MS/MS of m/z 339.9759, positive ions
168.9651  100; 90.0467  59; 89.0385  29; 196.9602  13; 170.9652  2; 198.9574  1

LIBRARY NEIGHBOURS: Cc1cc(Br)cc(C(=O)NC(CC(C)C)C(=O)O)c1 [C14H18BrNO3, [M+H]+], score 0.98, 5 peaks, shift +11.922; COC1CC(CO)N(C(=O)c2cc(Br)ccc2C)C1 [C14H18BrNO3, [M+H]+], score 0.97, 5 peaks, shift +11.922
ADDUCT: [M+H]+
FORMULA: C12H10BrN3O2S
PRECURSOR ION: C12H11BrN3O2S+
FRAGMENTS: 196.9602 C8H6BrO+, 168.9651 C7H6Br+, 90.0467 C7H6+, 89.0385 C7H5+
SMILES: Cc1cc(Br)cc(C(=O)Nc2ncc(C(N)=O)s2)c1
INSTRUMENT: Bruker timsTOF Pro 2
COLLISION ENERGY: 60 eV
CCS: 248.1
